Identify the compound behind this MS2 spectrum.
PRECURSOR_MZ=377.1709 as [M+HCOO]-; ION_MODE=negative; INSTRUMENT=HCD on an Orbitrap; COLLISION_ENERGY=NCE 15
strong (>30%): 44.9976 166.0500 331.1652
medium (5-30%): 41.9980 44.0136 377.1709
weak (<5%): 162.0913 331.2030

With [M+HCOO]- as the ion type, we get M = 377.1709 - 44.9982 = 332.1727.
18 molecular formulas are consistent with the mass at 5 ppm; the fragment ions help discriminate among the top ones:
C13H25ClN6O2 -0.2 ppm, 99%
C12H25N6O3P +0.4 ppm, 99%
C11H21FN8O3 +1.9 ppm, 99%
C18H24N2O4 -2.7 ppm, 99%
C11H24N8O2S -4.8 ppm, 99%
Coverage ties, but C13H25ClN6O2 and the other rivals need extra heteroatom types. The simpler C18H24N2O4 is right (-2.7 ppm; RDBE 8).
Fragment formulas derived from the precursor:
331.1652 C18H23N2O4-, loss of formic acid from the adduct (CH2O2)
166.0500 C8H8NO3-, loss of C11H17NO3
44.0136 CH2NO-, loss of C18H23NO5
41.9980 CNO-, loss of C18H25NO5; cyanate
Confirmed: CCCCOc1ccc(NC(=O)NCCC(O)c2ccoc2)cc1 (C18H24N2O4).
